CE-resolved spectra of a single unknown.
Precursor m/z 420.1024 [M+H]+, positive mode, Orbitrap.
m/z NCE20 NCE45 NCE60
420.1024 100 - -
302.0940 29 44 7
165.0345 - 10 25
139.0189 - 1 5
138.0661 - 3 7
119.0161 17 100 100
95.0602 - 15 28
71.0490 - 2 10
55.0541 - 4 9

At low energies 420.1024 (C19H19FN3O5S+) dominates the spectrum; 119.0161 (C4H7O2S+) does so at high energies.
{"fragments": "302.0940 C15H13FN3O3+, 165.0345 C9H6FO2+, 119.0161 C4H7O2S+, 95.0602 C5H7N2+", "formula": "C19H18FN3O5S", "smiles": "Cc1nn(C2CCS(=O)(=O)C2)c(C)c1NC(=O)c1cc(=O)c2ccc(F)cc2o1"}
